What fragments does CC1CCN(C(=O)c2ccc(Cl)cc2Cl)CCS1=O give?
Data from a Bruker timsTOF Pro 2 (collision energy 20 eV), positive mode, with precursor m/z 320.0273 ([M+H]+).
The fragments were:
88.0216 = 0.029 [C3H6NS+]
101.0426 = 0.023 [C5H9S+]
130.0695 = 0.452 [C6H12NS+]
172.9567 = 1.000 [C7H3Cl2O+]
189.9835 = 0.029 [C7H6Cl2NO+]
201.9828 = 0.023 [C8H6Cl2NO+]
215.9993 = 0.063 [C9H8Cl2NO+]
230.0147 = 0.039 [C10H10Cl2NO+]
244.0303 = 0.280 [C11H12Cl2NO+]
265.9812 = 0.249 [C9H10Cl2NO2S+]
302.0176 = 0.131 [C13H14Cl2NOS+]
320.0283 = 0.480 [C13H16Cl2NO2S+]
CCS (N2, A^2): 164.4
